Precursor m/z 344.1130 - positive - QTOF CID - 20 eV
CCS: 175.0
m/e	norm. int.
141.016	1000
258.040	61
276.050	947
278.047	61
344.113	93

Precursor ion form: [M+H]+. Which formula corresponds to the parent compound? C16H19F2NO3S. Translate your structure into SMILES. O=C(c1cc(F)cc(F)c1)N(C1CCCC1)C1CCS(=O)(=O)C1.
